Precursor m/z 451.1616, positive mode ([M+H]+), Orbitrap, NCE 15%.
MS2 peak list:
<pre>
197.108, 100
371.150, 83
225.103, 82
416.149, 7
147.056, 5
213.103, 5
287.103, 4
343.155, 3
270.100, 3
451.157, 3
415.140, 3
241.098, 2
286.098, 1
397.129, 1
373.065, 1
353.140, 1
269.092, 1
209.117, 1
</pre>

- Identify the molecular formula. C23H22N4O6
- Can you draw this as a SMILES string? CC1(C)C(=O)N2c3ccccc3C(O)(CC(C(=O)O)n3cnc4ccccc4c3=O)C2N1O
